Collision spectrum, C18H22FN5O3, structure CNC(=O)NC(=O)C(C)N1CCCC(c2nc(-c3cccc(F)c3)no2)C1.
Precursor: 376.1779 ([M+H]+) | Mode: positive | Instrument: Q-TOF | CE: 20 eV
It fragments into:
274.136:308[C15H17FN3O+] 319.157:66[C16H20FN4O2+] 345.137:999[C17H18FN4O3+] 376.179:49[C18H23FN5O3+]
Collision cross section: 197.3
